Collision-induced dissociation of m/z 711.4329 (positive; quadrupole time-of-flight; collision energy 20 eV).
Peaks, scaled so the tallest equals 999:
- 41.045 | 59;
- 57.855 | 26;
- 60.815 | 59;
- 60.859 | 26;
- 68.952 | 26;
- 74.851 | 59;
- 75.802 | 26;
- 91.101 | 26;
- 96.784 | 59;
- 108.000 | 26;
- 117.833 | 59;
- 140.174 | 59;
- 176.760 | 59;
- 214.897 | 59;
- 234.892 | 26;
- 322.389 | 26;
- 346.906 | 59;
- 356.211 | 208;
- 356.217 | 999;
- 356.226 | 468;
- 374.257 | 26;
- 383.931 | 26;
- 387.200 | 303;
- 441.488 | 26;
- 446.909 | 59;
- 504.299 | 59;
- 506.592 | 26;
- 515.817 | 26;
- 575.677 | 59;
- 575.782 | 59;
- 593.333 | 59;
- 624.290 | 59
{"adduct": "[2M+H]+", "neutral_mass": "355.2121", "formula": "C18H25N7O", "fragments": "356.217 C18H26N7O+", "smiles": "Cc1c(C2CNCC2C(=O)N2CCN(c3cnccn3)CC2)cnn1C", "name": "2-{4-[(3R,4S)-4-(1,5-dimethyl-1H-pyrazol-4-yl)pyrrolidine-3-carbonyl]piperazin-1-yl}pyrazine"}
